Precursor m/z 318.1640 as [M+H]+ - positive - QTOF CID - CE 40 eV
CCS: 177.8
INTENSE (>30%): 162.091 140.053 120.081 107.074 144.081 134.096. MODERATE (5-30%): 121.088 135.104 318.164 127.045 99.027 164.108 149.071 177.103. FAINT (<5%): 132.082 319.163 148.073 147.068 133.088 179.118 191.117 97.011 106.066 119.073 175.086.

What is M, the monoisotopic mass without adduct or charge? 317.1562. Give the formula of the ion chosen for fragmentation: C17H24N3OS+. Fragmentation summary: 162.091 C10H12NO+; 144.081 C10H10N+; 140.053 C7H10NS+; 134.096 C9H12N+; 120.081 C8H10N+. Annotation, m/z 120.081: C8H10N+. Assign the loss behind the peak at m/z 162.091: C7H12N2S. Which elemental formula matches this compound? C17H23N3OS. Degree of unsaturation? 8. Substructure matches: amide, pyridine, thiazole. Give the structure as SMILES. Cc1ccc(C(=O)NCCc2sc(C)nc2C)c(C(C)C)n1.
